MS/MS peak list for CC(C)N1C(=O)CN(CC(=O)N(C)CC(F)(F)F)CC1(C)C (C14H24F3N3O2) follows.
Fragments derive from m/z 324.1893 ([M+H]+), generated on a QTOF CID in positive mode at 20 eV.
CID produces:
strong (>30%): 324.1897 [C14H25F3N3O2+] 183.1498 [C10H19N2O+]
medium (5-30%): 296.1942 [C13H25F3N3O+] 282.1429 [C11H19F3N3O2+] 237.1213 [C10H16F3N2O+] 183.0745 [C6H10F3N2O+] 140.1076 [C8H14NO+]
weak (<5%): 263.0854 254.1475 [C10H19F3N3O+] 225.1205 [C9H16F3N2O+] 197.0905 [C7H12F3N2O+] 114.1284 [C7H16N+]
